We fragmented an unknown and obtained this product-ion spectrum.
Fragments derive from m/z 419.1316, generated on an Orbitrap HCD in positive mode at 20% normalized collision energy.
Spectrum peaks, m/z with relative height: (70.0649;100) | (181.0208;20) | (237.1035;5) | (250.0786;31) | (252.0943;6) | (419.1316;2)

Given [M+H]+, one obtains M = 419.1316 - 1.0073 = 418.1243 Da.
Taking C20H17F3N4O3 from the 109 candidates at 5 ppm (-2.3 ppm error, RDBE 13).
Main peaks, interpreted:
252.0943 C12H12F2N3O+, loss of C8H6FNO2
250.0786 C12H10F2N3O+, loss of C8H8FNO2
237.1035 C12H14FN2O2+, loss of C8H4F2N2O
181.0208 C8H3F2N2O+, loss of C12H15FN2O2
70.0649 C4H8N+, loss of C16H10F3N3O3; pyrrolinium (proline/pyrrolidine immonium)
Fragmentation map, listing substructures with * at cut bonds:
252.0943 *N1CCCC1c1nc(-c2ccc(F)cc2F)no1
250.0786 *N1CCCC1c1nc(-c2ccc(F)cc2F)no1
237.1035 *C1CCCN1C(=O)Nc1ccc(OC)c(F)c1
181.0208 *c1nc(-c2ccc(F)cc2F)no1
Conclusion: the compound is COc1ccc(NC(=O)N2CCCC2c2nc(-c3ccc(F)cc3F)no2)cc1F, formula C20H17F3N4O3.
